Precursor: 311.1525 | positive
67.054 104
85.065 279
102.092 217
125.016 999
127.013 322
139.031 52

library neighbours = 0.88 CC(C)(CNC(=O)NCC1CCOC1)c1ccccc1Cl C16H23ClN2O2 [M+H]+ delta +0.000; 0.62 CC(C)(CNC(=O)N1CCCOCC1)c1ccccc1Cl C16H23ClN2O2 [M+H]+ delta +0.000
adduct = [M+H]+
neutral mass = 310.1448
candidate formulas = C16H23ClN2O2 (+1.3 ppm), C14H19FN4O3 (+3.6 ppm), C17H18N4O2 (+7.2 ppm), C17H26OS2 (+8.8 ppm), C13H27ClN2O2S (-9.5 ppm); 32 CHNOPSFCl formulas within 10 ppm
formula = C16H23ClN2O2
fragments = 125.016 C7H6Cl+; 102.092 C5H12NO+; 85.065 C5H9O+; 67.054 C5H7+
smiles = CC(C)C(NC(=O)NC1CCOCC1)c1ccccc1Cl
instrument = Bruker timsTOF Pro 2
collision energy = 40 eV
ccs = 169.5
